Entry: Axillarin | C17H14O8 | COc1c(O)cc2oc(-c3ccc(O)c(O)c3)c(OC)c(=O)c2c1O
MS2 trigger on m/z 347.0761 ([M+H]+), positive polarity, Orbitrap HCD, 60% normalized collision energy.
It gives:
123.044 <10> / 137.023 <20> / 163.039 <12> = C9H7O3+ / 203.034 <24> = C11H7O4+ / 215.034 <15> / 229.050 <14> / 233.045 <13> / 243.029 <9> / 257.045 <11> = C14H9O5+ / 258.052 <15> = C14H10O5+ / 269.044 <64> = C15H9O5+ / 285.040 <21> = C15H9O6+ / 286.048 <19> = C15H10O6+ / 289.034 <100> = C14H9O7+ / 313.035 <8> = C16H9O7+ / 331.045 <25> = C16H11O8+
